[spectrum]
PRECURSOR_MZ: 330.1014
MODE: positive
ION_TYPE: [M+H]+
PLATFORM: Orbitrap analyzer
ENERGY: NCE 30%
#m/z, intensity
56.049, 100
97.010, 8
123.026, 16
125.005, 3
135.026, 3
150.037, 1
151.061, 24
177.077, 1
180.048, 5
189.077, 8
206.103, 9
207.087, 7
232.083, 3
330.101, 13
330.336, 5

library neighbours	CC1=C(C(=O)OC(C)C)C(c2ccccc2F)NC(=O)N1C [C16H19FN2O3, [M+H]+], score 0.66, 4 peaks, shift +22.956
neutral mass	329.0946
formula	C15H15N5O2S
name	1-[3-({5-methyl-[1,2,4]triazolo[1,5-a]pyrimidin-7-yl}oxy)azetidin-1-yl]-2-(thiophen-3-yl)ethan-1-one
smiles	Cc1cc(OC2CN(C(=O)Cc3ccsc3)C2)n2ncnc2n1
